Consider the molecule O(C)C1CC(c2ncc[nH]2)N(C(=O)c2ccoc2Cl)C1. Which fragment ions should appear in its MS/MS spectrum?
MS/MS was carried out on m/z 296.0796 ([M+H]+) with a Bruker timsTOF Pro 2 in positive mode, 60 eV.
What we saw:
72.9850 0.255 = C3H2Cl+
78.0348 0.200 = C5H4N+
86.9641 0.346
95.0612 0.057 = C5H7N2+
100.9794 0.081 = C4H2ClO+
119.0611 0.548 = C7H7N2+
128.9744 1.000 = C5H2ClO2+
